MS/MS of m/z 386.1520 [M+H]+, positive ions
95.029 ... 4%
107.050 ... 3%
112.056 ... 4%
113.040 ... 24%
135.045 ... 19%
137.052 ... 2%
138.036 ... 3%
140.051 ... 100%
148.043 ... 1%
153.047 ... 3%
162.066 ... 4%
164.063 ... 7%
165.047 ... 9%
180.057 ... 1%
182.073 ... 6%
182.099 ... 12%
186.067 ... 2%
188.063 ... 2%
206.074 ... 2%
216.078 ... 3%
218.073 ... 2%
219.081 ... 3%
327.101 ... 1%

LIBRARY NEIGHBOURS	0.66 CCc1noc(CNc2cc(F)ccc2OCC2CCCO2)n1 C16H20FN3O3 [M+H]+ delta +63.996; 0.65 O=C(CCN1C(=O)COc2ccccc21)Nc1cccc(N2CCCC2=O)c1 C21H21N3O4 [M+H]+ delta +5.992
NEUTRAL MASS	385.1438
FORMULA	C20H20FN3O4
SMILES	CC(C)Oc1ccc(F)cc1NCc1noc(C2COc3ccccc3O2)n1
NAME	N-{[5-(2,3-dihydro-1,4-benzodioxin-2-yl)-1,2,4-oxadiazol-3-yl]methyl}-5-fluoro-2-(propan-2-yloxy)aniline
INSTRUMENT	Bruker timsTOF Pro 2
COLLISION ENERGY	40 eV
CCS	187.9
